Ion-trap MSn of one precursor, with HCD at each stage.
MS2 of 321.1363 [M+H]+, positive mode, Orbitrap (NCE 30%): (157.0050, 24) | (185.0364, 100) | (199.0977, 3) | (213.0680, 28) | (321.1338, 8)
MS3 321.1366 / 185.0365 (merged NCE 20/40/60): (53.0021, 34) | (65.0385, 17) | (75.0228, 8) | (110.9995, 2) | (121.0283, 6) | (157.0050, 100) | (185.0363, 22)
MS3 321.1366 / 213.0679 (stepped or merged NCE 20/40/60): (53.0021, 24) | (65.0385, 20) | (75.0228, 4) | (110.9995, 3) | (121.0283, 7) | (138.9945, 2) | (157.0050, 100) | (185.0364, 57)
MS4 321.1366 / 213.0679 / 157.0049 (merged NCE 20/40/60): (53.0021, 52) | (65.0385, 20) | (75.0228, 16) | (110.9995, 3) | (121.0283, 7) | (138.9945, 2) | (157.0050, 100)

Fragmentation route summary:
C17H22ClN2O2+, minus C8H12N2 gives C9H10ClO2+
C17H22ClN2O2+, minus C6H8N2 gives C11H14ClO2+, minus C4H8 gives C7H6ClO2+
1. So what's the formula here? C17H21ClN2O2
2. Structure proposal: CCOc1cc(CNCc2ccccn2)cc(Cl)c1OCC
